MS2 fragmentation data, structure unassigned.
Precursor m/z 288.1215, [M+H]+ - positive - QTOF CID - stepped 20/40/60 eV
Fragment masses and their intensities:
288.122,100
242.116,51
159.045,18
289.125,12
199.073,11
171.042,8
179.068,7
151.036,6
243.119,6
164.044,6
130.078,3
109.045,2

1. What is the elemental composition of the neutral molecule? C14H16F3NO2
2. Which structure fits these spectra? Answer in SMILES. O=C(O)CN1CCC(c2ccc(C(F)(F)F)cc2)CC1
